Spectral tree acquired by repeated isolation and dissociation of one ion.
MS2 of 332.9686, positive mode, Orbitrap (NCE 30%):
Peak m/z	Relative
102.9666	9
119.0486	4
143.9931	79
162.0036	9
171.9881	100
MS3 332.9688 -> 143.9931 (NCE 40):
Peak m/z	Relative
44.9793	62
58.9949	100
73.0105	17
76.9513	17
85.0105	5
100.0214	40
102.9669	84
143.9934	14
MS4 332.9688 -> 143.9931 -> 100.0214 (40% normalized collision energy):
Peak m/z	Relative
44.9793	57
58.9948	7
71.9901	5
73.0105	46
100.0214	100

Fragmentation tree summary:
C12H11Cl2N2OS2+ -(C7H5Cl2NO)-> C5H6NS2+ -(CS)-> C4H6NS+
1. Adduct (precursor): [M+H]+
2. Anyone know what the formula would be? C12H10Cl2N2OS2
3. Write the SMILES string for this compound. c1(Cl)cccc(Cl)c1NC(=O)CSc1nc(C)cs1
